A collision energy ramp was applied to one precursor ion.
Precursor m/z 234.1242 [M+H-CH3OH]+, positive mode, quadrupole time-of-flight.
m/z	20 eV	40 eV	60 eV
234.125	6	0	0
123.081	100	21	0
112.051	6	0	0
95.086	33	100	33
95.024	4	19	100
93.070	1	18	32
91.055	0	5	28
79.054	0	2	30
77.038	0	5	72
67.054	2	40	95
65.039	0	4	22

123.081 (C8H11O+) dominates at low energy and 95.024 (C4H3N2O+) at high energy.
FRAGMENTS: 123.081 C8H11O+; 95.086 C7H11+; 95.024 C4H3N2O+; 93.070 C7H9+; 91.055 C7H7+; 79.054 C6H7+; 77.038 C6H5+; 67.054 C5H7+
FORMULA: C13H19N3O3
SMILES: COC(=O)C1CCCCCC1NC(=O)c1cc[nH]n1
